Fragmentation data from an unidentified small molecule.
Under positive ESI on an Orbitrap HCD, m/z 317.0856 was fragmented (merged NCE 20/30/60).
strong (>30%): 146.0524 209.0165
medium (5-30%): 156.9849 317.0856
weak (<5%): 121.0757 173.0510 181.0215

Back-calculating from [M+H]+, 317.0856 - 1.0073 yields a neutral mass of 316.0783 Da.
32 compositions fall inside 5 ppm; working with C17H14ClFN2O (+1.4 ppm; RDBE 11).
Explained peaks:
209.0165 C11H7ClFO+, loss of C6H8N2
181.0215 C10H7ClF+, loss of C7H8N2O
146.0524 C10H7F+, loss of C7H8ClN2O
121.0757 C7H9N2+, loss of C10H6ClFO
Each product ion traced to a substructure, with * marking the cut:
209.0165 *Cc1ccc(-c2ccc(F)c(Cl)c2)o1
121.0757 *CNCc1ccncc1
Note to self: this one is Fc1ccc(-c2ccc(CNCc3ccncc3)o2)cc1Cl, C17H14ClFN2O.
